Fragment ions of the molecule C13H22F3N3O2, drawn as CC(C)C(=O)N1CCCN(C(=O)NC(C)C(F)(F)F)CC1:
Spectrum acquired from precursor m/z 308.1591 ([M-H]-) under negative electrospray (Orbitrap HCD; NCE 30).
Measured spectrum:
above 30% of base peak	86.061, 169.134
5-30%	70.066
